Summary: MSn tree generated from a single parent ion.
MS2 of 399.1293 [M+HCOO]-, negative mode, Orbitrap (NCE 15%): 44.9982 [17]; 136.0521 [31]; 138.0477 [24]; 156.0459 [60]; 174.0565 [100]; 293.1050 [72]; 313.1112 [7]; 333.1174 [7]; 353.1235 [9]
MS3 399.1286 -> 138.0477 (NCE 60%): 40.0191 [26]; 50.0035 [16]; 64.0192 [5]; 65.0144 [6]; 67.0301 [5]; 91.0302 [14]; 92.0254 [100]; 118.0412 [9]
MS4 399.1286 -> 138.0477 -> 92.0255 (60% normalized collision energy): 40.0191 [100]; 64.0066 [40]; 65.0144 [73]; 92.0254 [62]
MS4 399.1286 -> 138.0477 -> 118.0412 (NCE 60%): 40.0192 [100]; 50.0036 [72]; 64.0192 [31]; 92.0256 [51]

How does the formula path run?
C17H18F3N4O4- -(C11H13F2NO4)-> C6H5FN3- -(C2H3F)-> C4H2N3-
C17H18F3N4O4- -(C11H13F2NO4)-> C6H5FN3- -(FH)-> C6H4N3-
FORMULA	C16H17F3N4O2
SMILES	O=C(NCc1nccn1CC(F)(F)F)NC1c2ccccc2CC1O
